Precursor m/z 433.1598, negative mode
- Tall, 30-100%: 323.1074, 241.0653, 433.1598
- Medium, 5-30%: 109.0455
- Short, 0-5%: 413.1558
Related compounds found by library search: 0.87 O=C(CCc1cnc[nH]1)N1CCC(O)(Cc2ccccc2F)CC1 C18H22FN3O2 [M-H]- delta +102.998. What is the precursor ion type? [M-H]-. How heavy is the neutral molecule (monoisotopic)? 434.1676. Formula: C22H27FN2O4S. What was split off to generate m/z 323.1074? C7H7F. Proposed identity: 3-{4-[(2-fluorophenyl)methyl]-4-hydroxypiperidine-1-carbonyl}-N-(propan-2-yl)benzene-1-sulfonamide. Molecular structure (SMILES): CC(C)NS(=O)(=O)c1cccc(C(=O)N2CCC(O)(Cc3ccccc3F)CC2)c1. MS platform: Bruker timsTOF Pro 2. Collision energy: 20 eV. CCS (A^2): 195.7.
